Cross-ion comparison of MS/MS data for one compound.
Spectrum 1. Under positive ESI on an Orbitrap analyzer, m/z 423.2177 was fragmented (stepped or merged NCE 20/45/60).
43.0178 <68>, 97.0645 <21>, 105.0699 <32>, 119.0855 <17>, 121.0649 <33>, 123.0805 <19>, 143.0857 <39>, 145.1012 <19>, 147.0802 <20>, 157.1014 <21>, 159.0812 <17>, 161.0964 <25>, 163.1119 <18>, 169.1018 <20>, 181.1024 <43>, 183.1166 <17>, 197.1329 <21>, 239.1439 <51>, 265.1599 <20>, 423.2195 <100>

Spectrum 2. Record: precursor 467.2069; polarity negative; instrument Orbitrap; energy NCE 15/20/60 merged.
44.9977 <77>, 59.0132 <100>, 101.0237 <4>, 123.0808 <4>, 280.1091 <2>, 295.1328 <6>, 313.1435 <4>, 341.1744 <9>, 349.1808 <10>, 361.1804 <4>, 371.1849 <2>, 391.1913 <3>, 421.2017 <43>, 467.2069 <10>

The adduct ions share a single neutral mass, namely 422.2104 from 423.2177 as [M+H]+; 422.2087 from 467.2069 as [M+HCOO]-.
{"formula": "C23H31FO6", "fragments": "from the [M+HCOO]- precursor, 421.2017 C23H30FO6-; 349.1808 C23H25O3-; 341.1744 C21H25O4-; 59.0132 C2H3O2-; 44.9977 CHO2-", "class": "Steroids and steroid derivatives / Pregnane steroids", "smiles": "CC(=O)OCC(=O)C1(O)CCC2C3CCC4=CC(=O)CCC4(C)C3(F)C(O)CC21C", "name": "Fludrocortisone acetate"}
